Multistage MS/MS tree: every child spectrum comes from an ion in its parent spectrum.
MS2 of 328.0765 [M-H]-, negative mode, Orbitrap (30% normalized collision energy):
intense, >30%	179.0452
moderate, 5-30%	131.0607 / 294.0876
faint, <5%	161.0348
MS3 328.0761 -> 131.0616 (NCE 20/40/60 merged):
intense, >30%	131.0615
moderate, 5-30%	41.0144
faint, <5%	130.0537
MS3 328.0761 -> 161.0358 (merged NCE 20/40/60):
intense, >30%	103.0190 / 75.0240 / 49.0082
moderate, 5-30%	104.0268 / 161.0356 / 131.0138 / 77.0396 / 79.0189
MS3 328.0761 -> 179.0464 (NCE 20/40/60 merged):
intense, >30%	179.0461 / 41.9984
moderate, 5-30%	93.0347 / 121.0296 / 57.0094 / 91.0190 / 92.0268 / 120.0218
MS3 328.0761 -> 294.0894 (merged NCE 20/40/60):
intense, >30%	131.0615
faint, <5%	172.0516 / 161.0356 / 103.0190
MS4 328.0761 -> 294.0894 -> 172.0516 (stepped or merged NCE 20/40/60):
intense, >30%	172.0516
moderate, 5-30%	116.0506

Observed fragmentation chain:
C16H14N3O3S- -(C8H9NOS)-> C8H5N2O2-
C16H14N3O3S- -(C8H7NS)-> C8H7N2O3-
C16H14N3O3S- -(H2S)-> C16H12N3O3-
formula	C16H15N3O3S
smiles	Cc1cccc(NC(=S)NNC(=O)c2ccc3c(c2)OCO3)c1
name	2-(1,3-benzodioxol-5-ylcarbonyl)-N-(3-methylphenyl)hydrazinecarbothioamide
